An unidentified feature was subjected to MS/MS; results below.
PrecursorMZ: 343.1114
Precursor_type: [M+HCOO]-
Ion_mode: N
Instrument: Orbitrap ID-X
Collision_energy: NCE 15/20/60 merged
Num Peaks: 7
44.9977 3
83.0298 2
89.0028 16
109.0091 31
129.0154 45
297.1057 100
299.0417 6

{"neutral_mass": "298.1129", "fragments": "297.1057 C14H15F2N2O3-, 129.0154 C6H3F2O-, 109.0091 C6H2FO-", "neutral_losses": "CH2O2 (formic acid from the adduct) to 297.1057", "formula": "C14H16F2N2O3", "groups": "amide, lactam, phenol, benzene ring, aryl fluoride", "smiles": "CC(CN1CCCC1=O)NC(=O)c1c(F)ccc(O)c1F"}
